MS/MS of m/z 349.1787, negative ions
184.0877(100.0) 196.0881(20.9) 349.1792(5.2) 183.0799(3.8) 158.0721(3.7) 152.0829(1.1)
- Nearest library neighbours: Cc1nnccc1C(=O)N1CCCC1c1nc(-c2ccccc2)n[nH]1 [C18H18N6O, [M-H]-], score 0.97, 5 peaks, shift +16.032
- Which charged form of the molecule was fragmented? [M-H]-
- Which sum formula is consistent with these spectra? C19H22N6O
- Which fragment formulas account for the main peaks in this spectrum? 196.0881 C12H10N3-, 184.0877 C11H10N3-, 158.0721 C9H8N3-
- How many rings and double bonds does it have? 12
- Structure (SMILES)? CCc1nn(C)cc1C(=O)N1CCCC1c1nc(-c2ccccc2)n[nH]1
- Instrument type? Bruker timsTOF Pro 2
- Collision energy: 40 eV
- Collision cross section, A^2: 191.2
